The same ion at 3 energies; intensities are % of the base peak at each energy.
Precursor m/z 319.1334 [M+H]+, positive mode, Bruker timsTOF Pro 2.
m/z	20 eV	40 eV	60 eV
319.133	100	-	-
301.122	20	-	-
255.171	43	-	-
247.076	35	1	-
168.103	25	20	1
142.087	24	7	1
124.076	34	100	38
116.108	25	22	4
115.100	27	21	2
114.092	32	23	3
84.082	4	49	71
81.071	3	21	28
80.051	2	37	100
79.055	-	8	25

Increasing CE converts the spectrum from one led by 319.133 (C13H23N2O5S+) to one led by 80.051 (C5H6N+).
Q: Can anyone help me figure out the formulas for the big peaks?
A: 301.122 C13H21N2O4S+; 247.076 C9H15N2O4S+; 142.087 C7H12NO2+; 124.076 C7H10NO+; 116.108 C6H14NO+; 115.100 C6H13NO+; 114.092 C6H12NO+; 84.082 C5H10N+
Q: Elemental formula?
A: C13H22N2O5S
Q: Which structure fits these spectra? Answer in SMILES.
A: C1CN(S(=O)(=O)N2C3CCC2C(C(=O)O)C3)CC(C)(C)O1
Q: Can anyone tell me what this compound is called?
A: 7-[(2,2-dimethylmorpholin-4-yl)sulfonyl]-7-azabicyclo[2.2.1]heptane-2-carboxylic acid
